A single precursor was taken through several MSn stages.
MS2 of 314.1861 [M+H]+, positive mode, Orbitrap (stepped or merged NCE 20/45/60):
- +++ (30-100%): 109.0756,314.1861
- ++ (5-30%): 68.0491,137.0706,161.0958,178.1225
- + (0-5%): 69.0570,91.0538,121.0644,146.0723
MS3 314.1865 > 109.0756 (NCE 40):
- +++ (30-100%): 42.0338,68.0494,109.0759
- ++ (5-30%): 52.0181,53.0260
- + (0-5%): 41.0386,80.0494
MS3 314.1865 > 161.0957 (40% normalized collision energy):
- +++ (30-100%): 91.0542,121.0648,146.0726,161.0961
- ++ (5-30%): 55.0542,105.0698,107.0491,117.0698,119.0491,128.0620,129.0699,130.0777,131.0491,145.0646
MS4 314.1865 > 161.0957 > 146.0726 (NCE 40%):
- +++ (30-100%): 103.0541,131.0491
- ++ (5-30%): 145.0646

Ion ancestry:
C18H24N3O2+ -(C12H15NO2)-> C6H9N2+
C18H24N3O2+ -(C7H11N3O)-> C11H13O+ -(CH3)-> C10H10O+
Suggest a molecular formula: C18H23N3O2. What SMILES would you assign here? COc1ccc(C2CCN(C(=O)Cc3c(C)n[nH]c3C)C2)cc1.
